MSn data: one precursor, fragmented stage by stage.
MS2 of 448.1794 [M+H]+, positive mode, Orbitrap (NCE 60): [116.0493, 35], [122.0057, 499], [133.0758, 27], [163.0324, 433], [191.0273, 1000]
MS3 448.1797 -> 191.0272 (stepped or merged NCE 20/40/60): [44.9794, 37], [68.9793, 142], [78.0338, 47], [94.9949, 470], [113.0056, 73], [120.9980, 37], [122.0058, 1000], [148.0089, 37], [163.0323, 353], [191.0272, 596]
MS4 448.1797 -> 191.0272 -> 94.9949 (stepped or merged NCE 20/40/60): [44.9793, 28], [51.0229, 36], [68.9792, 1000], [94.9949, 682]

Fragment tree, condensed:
C24H26N5O2S+ -(C15H19N3O)-> C9H7N2OS+
MolecularFormula: C24H25N5O2S. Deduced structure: Cc1ccccc1-c1noc(CC2CCCN(C(=O)c3cc(-c4cccs4)nn3C)C2)n1.
